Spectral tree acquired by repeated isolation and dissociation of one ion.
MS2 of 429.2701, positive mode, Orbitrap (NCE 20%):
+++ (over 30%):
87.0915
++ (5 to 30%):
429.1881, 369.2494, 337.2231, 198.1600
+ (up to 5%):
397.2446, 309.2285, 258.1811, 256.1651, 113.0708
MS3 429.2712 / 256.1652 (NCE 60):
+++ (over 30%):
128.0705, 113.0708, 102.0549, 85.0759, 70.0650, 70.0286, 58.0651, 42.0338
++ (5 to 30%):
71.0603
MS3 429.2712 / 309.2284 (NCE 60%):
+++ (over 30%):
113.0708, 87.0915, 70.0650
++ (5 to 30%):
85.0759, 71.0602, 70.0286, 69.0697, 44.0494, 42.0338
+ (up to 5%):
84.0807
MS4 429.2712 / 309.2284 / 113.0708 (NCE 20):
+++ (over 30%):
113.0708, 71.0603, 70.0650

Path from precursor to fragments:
C20H37N4O6+, minus C8H15NO3 gives C12H22N3O3+
C20H37N4O6+, minus C4H8O4 gives C16H29N4O2+, minus C11H20N2O gives C5H9N2O+
Q: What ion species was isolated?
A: [M+H]+
Q: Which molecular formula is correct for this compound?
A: C20H36N4O6
Q: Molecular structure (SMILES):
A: CCC(C)C(NC(=O)N1CCN(C(=O)NC(C(=O)OC)C(C)CC)CC1)C(=O)OC
